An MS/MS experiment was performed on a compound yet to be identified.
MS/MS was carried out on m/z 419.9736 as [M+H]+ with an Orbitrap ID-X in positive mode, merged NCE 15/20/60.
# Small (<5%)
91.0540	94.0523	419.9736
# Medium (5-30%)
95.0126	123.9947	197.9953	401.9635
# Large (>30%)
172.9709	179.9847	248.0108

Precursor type [M+H]+; M(neutral) = 419.9736 - 1.0073 = 418.9663 Da.
Elemental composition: C17H11BrClN3O3, -2.2 ppm, RDBE 13.
Key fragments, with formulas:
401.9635 C17H10BrClN3O2+, loss of water (H2O)
248.0108 C12H7ClNO3+, loss of C5H5BrN2
179.9847 C8H3ClNO2+, loss of C9H9BrN2O
172.9709 C5H6BrN2+, loss of C12H6ClNO3
123.9947 C6H3ClN+, loss of C11H9BrN2O3
95.0126 C5H3O2+, loss of C12H9BrClN3O
Substructures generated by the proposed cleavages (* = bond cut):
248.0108 *C(=O)c1cc(Cl)ccc1NC(=O)c1ccco1
179.9847 *C(=O)Nc1ccc(Cl)cc1C(*)=O
172.9709 *Nc1ccc(Br)cn1
123.9947 *Nc1ccc(Cl)cc1*
ID: O=C(Nc1ccc(Cl)cc1C(=O)Nc1ccc(Br)cn1)c1ccco1  FORMULA: C17H11BrClN3O3
